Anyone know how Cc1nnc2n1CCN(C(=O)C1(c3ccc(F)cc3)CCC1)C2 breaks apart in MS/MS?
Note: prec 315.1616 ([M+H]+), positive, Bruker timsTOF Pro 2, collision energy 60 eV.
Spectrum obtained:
ms2 = [
    (75.0228,7,"C6H3+"),
    (84.0557,3,"C3H6N3+"),
    (95.0293,3,"C6H4F+"),
    (96.0558,3,"C4H6N3+"),
    (101.0389,46,"C8H5+"),
    (109.0450,17,"C7H6F+"),
    (110.0716,7,"C5H8N3+"),
    (115.0548,3),
    (121.0453,100,"C8H6F+"),
    (129.0451,4),
    (133.0452,7,"C9H6F+"),
    (135.0600,3,"C9H8F+"),
    (137.0825,12,"C6H9N4+"),
    (147.0605,2,"C10H8F+")
]
CCS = 168.7
